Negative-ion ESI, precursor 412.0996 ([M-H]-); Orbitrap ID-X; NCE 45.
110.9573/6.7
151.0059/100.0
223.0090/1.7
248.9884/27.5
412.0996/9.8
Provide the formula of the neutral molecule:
C20H20ClN5OS
Putative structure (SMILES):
O=C(Cc1csc(Nc2cccc(Cl)c2)n1)N1CCN(c2ccccn2)CC1
